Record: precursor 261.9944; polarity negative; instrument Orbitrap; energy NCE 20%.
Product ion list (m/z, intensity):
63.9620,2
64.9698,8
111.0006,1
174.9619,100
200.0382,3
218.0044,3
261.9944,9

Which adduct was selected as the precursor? [M-H]-
Neutral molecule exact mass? 263.0019
Which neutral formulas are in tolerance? C8H10NO5PS (-0.2 ppm), C6H12F2NO2PS2 (+0.6 ppm), C9H10ClNO4S (-0.9 ppm), C7H6FN3O5S (+1.7 ppm), C10H2F5NO2 (+4.2 ppm); 19 CHNOPSFCl formulas within 5 ppm
What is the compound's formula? C9H10ClNO4S
Assigned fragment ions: 174.9619 C6H4ClO2S-; 64.9698 HO2S-
Structure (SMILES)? CN(C)S(=O)(=O)c1ccc(C(=O)O)cc1Cl
